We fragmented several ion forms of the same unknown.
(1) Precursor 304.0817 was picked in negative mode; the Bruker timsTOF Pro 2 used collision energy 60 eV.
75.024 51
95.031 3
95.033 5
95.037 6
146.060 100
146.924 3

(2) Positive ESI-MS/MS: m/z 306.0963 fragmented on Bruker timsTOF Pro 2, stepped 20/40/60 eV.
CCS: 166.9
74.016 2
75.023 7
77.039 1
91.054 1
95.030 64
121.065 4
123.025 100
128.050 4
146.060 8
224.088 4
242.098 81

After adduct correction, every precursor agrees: 305.0890 from 304.0817 as [M-H]-; 305.0890 from 306.0963 as [M+H]+.
Identify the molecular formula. C16H16FNO2S
Annotate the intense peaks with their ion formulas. from the [M+H]+ precursor, 242.098 C15H13FNO+, 146.060 C9H8NO+, 123.025 C7H4FO+, 95.030 C6H4F+, 75.023 C6H3+
SMILES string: c1c(F)cccc1C(=O)Nc1cccc(CS(C)=O)c1C
